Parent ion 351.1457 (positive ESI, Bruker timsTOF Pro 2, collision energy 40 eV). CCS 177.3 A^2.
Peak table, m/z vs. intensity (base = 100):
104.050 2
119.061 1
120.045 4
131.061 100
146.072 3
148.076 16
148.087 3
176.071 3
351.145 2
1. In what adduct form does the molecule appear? [M+H]+
2. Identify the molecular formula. C19H18N4O3
3. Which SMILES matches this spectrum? CC1Oc2ccccc2N(CC(=O)NCc2ccn3ccnc3c2)C1=O
